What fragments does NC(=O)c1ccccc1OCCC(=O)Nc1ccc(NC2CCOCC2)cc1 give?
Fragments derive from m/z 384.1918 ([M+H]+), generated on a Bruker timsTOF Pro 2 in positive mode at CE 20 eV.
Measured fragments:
- Big peaks, > 30 %: 175.039; 247.145; 313.155; 367.166; 384.191
- Mid-size peaks, 5–30 %: 229.134; 283.108; 295.145
Ion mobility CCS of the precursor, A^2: 203.1
